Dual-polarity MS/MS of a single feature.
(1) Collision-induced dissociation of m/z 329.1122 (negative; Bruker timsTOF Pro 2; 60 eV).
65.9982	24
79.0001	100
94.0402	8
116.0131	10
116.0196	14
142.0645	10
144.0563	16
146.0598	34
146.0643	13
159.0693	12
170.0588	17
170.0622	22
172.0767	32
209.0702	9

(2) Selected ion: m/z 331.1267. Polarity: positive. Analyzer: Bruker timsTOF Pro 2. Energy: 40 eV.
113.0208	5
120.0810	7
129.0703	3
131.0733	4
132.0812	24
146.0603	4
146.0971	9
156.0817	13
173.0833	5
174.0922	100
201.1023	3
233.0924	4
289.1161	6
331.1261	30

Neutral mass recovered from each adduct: 330.1195 from 329.1122 as [M-H]-; 330.1194 from 331.1267 as [M+H]+.
- what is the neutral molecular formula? C15H17F3N2O3
- Fragment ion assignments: from the [M-H]- precursor, 172.0767 C11H10NO-; 146.0598 C9H8NO-; 144.0563 C10H8O-; 79.0001 C2HF2O-; 65.9982 C3NO-
- Structure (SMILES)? CC(NC(=O)COCC(F)(F)F)c1ccc2c(c1)CCC(=O)N2
